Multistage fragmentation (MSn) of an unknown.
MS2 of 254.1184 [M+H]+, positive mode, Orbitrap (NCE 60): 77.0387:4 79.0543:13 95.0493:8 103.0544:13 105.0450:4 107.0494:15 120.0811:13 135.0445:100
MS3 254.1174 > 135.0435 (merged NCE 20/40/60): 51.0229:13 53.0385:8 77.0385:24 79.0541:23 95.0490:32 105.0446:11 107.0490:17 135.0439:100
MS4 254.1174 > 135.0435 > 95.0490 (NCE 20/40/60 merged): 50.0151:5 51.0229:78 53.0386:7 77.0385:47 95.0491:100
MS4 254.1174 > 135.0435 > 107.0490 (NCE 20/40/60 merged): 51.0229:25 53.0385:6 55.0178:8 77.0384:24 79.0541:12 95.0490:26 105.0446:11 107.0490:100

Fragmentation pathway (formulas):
C16H16NO2+ -(C8H9N)-> C8H7O2+ -(C2O)-> C6H7O+
C16H16NO2+ -(C8H9N)-> C8H7O2+ -(CO)-> C7H7O+
Proposed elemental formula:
C16H15NO2
Identity:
2-[(4S)-4,5-Dihydro-4-phenyl-2-oxazolyl]-5-methylphenol
Inferred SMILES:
c1ccccc1C1COC(c2ccc(C)cc2O)=N1
